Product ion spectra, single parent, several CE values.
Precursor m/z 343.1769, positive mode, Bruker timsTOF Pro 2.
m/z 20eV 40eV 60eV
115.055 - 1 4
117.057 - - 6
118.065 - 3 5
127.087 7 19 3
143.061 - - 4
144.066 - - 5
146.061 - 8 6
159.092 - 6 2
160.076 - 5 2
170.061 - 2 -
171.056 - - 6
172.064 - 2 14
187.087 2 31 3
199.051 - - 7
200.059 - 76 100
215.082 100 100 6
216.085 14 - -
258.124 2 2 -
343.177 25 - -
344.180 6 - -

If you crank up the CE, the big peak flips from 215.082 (C12H11N2O2+) to 200.059 (C11H8N2O2+).
Adduct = [M+H]+
Formula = C18H22N4O3
Smiles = COc1ccccc1-c1nn(C)cc1C(=O)N1CCN(C)C(=O)C1C
